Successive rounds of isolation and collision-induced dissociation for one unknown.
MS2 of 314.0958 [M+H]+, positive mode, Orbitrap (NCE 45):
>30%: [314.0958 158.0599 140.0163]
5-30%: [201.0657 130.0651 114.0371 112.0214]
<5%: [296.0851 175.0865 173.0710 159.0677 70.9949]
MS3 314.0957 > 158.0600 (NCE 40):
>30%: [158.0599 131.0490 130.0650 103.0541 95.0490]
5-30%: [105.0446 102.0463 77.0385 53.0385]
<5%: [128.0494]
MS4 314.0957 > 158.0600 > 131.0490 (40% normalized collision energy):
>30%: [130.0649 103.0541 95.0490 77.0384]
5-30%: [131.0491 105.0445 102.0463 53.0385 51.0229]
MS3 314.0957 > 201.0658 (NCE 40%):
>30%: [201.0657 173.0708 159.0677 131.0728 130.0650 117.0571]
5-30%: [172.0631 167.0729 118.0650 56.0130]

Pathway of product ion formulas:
C16H16N3O2S+ -(C6H8N2OS)-> C10H8NO+ -(CHN)-> C9H7O+
C16H16N3O2S+ -(C5H7NS)-> C11H9N2O2+
Question: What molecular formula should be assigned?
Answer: C16H15N3O2S
Question: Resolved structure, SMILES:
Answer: c1ccc(-c2ccc(CNC(=O)c3sc(C)nc3C)cn2)o1
